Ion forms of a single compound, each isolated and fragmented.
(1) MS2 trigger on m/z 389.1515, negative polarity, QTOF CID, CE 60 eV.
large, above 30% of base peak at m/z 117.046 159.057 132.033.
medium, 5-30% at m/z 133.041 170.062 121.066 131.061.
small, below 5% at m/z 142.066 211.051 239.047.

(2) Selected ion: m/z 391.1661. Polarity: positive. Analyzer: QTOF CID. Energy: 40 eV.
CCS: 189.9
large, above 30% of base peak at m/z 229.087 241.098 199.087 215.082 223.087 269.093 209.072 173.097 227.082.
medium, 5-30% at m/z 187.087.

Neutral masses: 390.1588 from 389.1515 as [M-H]-; 390.1588 from 391.1661 as [M+H]+.
Neutral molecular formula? C23H22N2O4. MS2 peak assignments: from the [M+H]+ precursor, 241.098 C14H13N2O2+, 229.087 C14H13O3+, 223.087 C14H11N2O+, 215.082 C12H11N2O2+, 199.087 C12H11N2O+. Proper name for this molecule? 5-{5-[(2,4-dimethylphenoxy)methyl]furan-2-carbonyl}-2,3,4,5-tetrahydro-1H-1,5-benzodiazepin-2-one. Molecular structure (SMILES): Cc1ccc(OCc2ccc(C(=O)N3CCC(=O)Nc4ccccc43)o2)c(C)c1.
